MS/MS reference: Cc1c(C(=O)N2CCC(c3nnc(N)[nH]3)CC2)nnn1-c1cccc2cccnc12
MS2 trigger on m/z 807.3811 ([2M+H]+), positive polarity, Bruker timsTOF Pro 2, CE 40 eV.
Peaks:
msms = [(404.196, 100, "C20H22N9O+"), (376.190, 18), (209.071, 14), (232.120, 9), (194.104, 8, "C8H12N5O+"), (211.088, 5), (183.092, 3)]
Collision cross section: 275.5
